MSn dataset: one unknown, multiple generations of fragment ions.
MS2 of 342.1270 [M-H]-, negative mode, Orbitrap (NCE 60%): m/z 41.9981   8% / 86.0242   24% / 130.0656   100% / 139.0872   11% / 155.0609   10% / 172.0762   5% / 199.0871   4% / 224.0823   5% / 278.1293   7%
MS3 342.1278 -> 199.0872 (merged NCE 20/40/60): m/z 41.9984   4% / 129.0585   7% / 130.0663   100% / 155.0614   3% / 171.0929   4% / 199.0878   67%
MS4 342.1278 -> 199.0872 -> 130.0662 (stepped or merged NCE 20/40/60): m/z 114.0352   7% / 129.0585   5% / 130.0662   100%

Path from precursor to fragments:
C18H20N3O2S- -(C6H9NOS)-> C12H11N2O- -(C3H3NO)-> C9H8N-
formula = C18H21N3O2S
smiles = Cc1cccc2cc(C(=O)N3CSCC3C(=O)NCC3CC3)[nH]c12
